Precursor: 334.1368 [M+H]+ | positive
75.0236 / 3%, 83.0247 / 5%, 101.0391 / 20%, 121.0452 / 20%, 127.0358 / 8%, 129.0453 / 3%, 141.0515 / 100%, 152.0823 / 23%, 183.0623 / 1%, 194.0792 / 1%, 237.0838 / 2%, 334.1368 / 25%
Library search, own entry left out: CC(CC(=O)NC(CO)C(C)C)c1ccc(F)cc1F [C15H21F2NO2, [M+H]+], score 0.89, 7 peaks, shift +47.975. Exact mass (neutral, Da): 333.1289. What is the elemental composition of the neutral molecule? C17H17F2N3O2. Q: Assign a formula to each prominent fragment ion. 152.0823 C7H10N3O+, 141.0515 C8H7F2+, 127.0358 C7H5F2+, 121.0452 C8H6F+, 101.0391 C8H5+. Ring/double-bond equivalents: 10. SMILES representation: CCCc1nc(-c2noc(CC(C)c3ccc(F)cc3F)n2)co1. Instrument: Bruker timsTOF Pro 2. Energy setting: 20/40/60 eV combined. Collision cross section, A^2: 177.5.
